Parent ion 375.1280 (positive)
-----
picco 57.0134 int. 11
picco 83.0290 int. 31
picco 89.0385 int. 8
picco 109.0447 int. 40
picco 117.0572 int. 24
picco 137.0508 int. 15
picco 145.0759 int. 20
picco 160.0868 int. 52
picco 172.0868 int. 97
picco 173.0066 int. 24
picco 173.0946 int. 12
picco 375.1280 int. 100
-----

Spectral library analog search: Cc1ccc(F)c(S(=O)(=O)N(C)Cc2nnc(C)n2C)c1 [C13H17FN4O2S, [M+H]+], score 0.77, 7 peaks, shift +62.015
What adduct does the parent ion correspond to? [M+H]+
So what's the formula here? C18H19FN4O2S
Key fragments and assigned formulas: 172.0868 C10H10N3+, 160.0868 C9H10N3+, 109.0447 C7H6F+
Which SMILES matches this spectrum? C(CNS(=O)(=O)c1ccc(F)cc1C)n1nc(-c2cccnc2)cc1C
Instrument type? Orbitrap ID-X, MSn scans merged into one pseudo-MS2
Collision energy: stepped or merged NCE 20/40/45/60
